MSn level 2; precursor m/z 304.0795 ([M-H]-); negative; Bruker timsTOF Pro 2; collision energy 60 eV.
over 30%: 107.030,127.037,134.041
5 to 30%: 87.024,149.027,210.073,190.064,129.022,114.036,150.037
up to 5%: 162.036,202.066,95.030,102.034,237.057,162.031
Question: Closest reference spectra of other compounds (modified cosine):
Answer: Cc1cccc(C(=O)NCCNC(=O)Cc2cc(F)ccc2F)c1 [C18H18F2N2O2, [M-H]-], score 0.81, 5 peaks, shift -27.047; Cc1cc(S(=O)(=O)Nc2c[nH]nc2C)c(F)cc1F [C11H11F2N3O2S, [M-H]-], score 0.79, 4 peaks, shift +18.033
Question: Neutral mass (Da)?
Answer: 305.0863
Question: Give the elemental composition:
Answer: C16H13F2NO3
Question: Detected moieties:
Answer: carboxylic acid; amide; benzene ring; aryl fluoride
Question: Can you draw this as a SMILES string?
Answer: O=C(Cc1cc(F)ccc1F)NCc1cccc(C(=O)O)c1
